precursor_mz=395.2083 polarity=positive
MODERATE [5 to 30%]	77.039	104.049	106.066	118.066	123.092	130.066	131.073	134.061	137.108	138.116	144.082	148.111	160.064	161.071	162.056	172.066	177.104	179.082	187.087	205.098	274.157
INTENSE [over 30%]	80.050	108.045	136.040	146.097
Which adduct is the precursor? [M+H]+
Identify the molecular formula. C22H26N4O3
Q: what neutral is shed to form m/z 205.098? C11H14N2O
Functional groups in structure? amide, lactam, tertiary amine, benzene ring, pyridine, piperazine
Translate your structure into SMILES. Cn1ccc(C(=O)N2CCN(C3CCCN(c4ccccc4)C3=O)CC2)cc1=O
MS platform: Bruker timsTOF Pro 2
CE: 60 eV
Collision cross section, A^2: 205.9
